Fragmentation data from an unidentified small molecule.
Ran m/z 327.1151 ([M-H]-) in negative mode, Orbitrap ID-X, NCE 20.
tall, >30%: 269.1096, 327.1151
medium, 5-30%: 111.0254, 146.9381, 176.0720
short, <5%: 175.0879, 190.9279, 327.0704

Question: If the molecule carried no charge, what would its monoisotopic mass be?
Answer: 328.1223
Question: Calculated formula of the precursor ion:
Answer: C18H16FN2O3-
Question: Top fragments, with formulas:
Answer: 269.1096 C16H14FN2O-, 176.0720 C10H10NO2-, 111.0254 C6H4FO-
Question: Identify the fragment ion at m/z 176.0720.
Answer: C10H10NO2-
Question: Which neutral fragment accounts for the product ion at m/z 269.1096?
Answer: C2H2O2
Question: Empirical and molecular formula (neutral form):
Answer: C18H17FN2O3
Question: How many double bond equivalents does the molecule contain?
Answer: 11
Question: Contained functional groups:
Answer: amide; lactam; benzene ring; aryl fluoride
Question: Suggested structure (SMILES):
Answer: c1cc(OCC(=O)Nc2ccc3c(c2)CCC(=O)N3C)ccc1F
Question: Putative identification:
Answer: 2-(4-fluorophenoxy)-N-(1-methyl-2-oxo-1,2,3,4-tetrahydroquinolin-6-yl)acetamide
